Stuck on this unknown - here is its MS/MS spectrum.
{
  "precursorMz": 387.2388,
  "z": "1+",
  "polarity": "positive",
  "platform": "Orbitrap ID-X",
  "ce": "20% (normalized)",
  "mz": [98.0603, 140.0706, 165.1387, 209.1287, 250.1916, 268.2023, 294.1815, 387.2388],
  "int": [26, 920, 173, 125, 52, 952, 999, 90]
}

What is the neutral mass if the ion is [M+H]+? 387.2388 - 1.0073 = 386.2315 Da.
Candidates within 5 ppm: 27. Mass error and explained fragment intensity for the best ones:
C21H30N4O3 -0.7 ppm, 100%
C15H31N8O2P +2.0 ppm, 100%
C14H27FN10O2 +3.3 ppm, 100%
C18H31FN4O4 -3.7 ppm, 100%
C19H35N2O4P -5.0 ppm, 98%
Fragment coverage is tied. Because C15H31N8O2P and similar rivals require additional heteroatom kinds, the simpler C21H30N4O3 is chosen (-0.7 ppm; RDBE 9).
Breaking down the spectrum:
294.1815 C15H24N3O3+, loss of C6H7N
268.2023 C14H26N3O2+, loss of C7H5NO
250.1916 C14H24N3O+, loss of C7H7NO2
209.1287 C11H17N2O2+, loss of C10H14N2O
165.1387 C10H17N2+, loss of C11H14N2O3
140.0706 C7H10NO2+, loss of C14H21N3O
Fragment-to-structure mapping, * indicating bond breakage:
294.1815 *C(=O)N1CCC(CN(C)C(=O)CCN2CCCC2=O)CC1
268.2023 *N1CCC(CN(C)C(=O)CCN2CCCC2=O)CC1
140.0706 *C(=O)CCN1CCCC1=O
We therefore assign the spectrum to CN(CC1CCN(C(=O)Nc2ccccc2)CC1)C(=O)CCN1CCCC1=O, a compound of formula C21H30N4O3.
